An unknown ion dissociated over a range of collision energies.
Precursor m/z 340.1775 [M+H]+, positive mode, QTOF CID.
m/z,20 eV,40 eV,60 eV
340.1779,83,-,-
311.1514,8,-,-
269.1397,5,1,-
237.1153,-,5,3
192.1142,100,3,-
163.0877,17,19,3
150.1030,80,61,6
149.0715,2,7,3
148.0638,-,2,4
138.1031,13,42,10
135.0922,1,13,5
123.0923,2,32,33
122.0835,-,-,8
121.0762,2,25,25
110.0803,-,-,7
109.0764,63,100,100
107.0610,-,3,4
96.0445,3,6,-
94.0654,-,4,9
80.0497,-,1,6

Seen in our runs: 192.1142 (C10H14N3O+) tops the low-energy scan, 109.0764 (C6H9N2+) tops the high-energy scan.
{"fragments": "192.1142 C10H14N3O+; 163.0877 C9H11N2O+; 150.1030 C8H12N3+; 138.1031 C7H12N3+; 135.0922 C8H11N2+; 123.0923 C7H11N2+; 121.0762 C7H9N2+; 109.0764 C6H9N2+", "formula": "C18H21N5O2", "smiles": "COc1ccccc1-c1noc(C2CNCC2c2cnn(C)c2C)n1"}
